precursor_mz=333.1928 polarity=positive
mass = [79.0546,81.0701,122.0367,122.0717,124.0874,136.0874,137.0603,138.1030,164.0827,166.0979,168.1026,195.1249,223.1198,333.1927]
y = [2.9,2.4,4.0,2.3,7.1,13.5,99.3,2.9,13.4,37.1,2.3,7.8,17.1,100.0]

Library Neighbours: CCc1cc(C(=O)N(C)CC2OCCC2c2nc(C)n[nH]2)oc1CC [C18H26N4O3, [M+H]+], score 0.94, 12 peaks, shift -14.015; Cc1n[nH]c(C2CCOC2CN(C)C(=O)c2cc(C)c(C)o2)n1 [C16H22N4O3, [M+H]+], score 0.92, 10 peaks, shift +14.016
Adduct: [M+H]+
Formula: C17H24N4O3
Precursor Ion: C17H25N4O3+
Fragments: 223.1198 C10H15N4O2+; 195.1249 C9H15N4O+; 166.0979 C8H12N3O+; 164.0827 C8H10N3O+; 137.0603 C8H9O2+; 136.0874 C7H10N3+; 124.0874 C6H10N3+; 122.0367 C5H4N3O+
Smiles: CCc1cc(C)c(C(=O)N(C)CC2OCCC2c2nc(C)n[nH]2)o1
Instrument: Bruker timsTOF Pro 2
Collision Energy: 20/40/60 eV combined
Ccs: 182.1
